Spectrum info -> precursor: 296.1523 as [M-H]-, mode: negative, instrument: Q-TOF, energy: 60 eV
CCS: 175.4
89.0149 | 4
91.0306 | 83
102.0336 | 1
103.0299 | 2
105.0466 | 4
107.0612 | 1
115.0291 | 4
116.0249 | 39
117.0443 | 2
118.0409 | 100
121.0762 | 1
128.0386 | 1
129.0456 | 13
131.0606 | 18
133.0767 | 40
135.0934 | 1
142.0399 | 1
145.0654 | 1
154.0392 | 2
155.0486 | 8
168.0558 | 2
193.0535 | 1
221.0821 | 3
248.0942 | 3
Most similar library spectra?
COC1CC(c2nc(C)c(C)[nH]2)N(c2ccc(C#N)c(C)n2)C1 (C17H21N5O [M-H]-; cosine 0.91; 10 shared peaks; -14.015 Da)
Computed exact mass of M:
297.1590
Formulas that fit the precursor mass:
C16H19N5O (+2.1 ppm), C16H27NS2 (+3.6 ppm), C13H23N5OS (-9.3 ppm), C13H29ClNO2P (-9.6 ppm); 19 CHNOPSFCl formulas within 10 ppm
Molecular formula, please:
C16H19N5O
Which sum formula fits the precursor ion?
C16H18N5O-
Which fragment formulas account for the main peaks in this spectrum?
133.0767 C8H9N2-, 131.0606 C8H7N2-, 129.0456 C8H5N2-, 118.0409 C6H4N3-, 116.0249 C6H2N3-, 105.0466 C6H5N2-, 91.0306 C5H3N2-, 89.0149 C5HN2-
Compound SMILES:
COC1CC(c2nc(C)c(C)[nH]2)N(c2ccc(C#N)cn2)C1
Putative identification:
6-[(2S,4R)-2-(4,5-dimethyl-1H-imidazol-2-yl)-4-methoxypyrrolidin-1-yl]pyridine-3-carbonitrile
